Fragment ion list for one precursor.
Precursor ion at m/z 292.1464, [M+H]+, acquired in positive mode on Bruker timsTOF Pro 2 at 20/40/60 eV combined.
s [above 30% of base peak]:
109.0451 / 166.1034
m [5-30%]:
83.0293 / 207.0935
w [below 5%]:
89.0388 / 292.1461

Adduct [M+H]+ -> M = 292.1464 - 1.0073 = 291.1391 Da
Of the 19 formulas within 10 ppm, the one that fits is C15H18FN3O2 (+2.8 ppm, RDBE 8).
How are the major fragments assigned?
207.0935 C11H12FN2O+, loss of C4H7NO
166.1034 C10H13FN+, loss of C5H6N2O2
109.0451 C7H6F+, loss of C8H13N3O2; fluorobenzyl
The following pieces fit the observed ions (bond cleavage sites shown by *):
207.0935 *NC(=O)C(C)N(C)Cc1ccccc1F
166.1034 *C(C)N(C)Cc1ccccc1F
109.0451 *Cc1ccccc1F
Assigned: 2-{[(2-fluorophenyl)methyl](methyl)amino}-N-(3-methyl-1,2-oxazol-5-yl)propanamide / C15H18FN3O2 / c1ccc(F)c(CN(C)C(C)C(=O)Nc2cc(C)no2)c1
